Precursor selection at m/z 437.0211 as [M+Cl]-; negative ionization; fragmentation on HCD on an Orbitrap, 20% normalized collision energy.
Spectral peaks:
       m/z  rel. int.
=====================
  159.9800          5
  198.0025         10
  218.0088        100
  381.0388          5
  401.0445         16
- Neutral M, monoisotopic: 402.0520
- Candidate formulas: C16H16F2N2O4S2 (-0.6 ppm), C8H18ClF3N6O3S2 (-1.4 ppm), C12H15N6O6PS (+1.4 ppm), C16H13F3N2O5S (+4.9 ppm); 128 CHNOPSFCl formulas within 5 ppm
- Top-ranked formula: C16H16F2N2O4S2
- Output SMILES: NC(=O)COc1c(F)cc(SCCNS(=O)(=O)c2ccccc2)cc1F
- What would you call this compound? PEPA
